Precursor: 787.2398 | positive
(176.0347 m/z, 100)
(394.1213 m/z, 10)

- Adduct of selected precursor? [2M+H]+
- Candidate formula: C21H19N3O3S
- Fragmentation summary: 176.0347 C9H6NO3+
- double_bond_equivalents: 14
- Putative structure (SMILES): O=C1COc2ccc(C(=O)N3CCC(c4nc5ccccc5s4)CC3)cc2N1
- Instrument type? Bruker timsTOF Pro 2
- Collision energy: 60 eV
- Collision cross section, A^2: 274.7
